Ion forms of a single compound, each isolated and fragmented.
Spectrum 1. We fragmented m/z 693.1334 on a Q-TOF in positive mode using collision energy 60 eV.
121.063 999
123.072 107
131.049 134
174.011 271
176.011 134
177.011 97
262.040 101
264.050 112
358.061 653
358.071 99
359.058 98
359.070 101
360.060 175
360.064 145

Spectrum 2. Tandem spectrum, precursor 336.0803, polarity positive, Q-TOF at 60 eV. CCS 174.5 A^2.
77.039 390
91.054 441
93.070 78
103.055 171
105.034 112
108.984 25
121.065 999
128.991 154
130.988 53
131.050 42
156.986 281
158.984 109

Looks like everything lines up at 335.0721 from 693.1334 as [2M+Na]+; 335.0730 from 336.0803 as [M+H]+ neutral.
{"formula": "C17H15ClFNO3", "fragments": "from the [2M+Na]+ precursor, 174.011 C7H6ClFNO+, 131.049 C9H7O+", "smiles": "COC(=O)CC(NC(=O)c1cc(Cl)ccc1F)c1ccccc1"}
